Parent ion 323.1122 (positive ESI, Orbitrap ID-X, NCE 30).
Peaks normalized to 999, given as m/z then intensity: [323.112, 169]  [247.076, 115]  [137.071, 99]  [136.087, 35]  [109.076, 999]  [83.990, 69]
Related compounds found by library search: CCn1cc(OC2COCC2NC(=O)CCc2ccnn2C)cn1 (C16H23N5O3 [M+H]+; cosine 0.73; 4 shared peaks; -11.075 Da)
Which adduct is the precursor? [M+H]+
What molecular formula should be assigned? C12H14F4N4O2
Translate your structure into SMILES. Cc1cc(C)n(CC(=O)N2N=C(C(F)F)CC2(O)C(F)F)n1
Compound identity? 3,5-bis(difluoromethyl)-1-[(3,5-dimethyl-1H-pyrazol-1-yl)acetyl]-4,5-dihydro-1H-pyrazol-5-ol
